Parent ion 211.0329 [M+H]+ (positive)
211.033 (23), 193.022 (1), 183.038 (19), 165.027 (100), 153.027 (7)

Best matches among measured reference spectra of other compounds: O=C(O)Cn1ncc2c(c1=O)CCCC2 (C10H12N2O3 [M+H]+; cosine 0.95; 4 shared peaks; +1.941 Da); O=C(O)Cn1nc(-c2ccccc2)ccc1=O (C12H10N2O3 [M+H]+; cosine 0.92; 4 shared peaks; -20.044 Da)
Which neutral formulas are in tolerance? C8H9ClF2O2 (-1.4 ppm), C6H5F3N2O3 (+1.9 ppm), C12H6N2S (+2.2 ppm), C10H8FO2P (+4.9 ppm); 7 CHNOPSFCl formulas within 5 ppm
Neutral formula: C6H5F3N2O3
Top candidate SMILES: O=C(O)CN1N=C(C(F)(F)F)CC1=O
MS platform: Orbitrap ID-X
Which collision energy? NCE 20
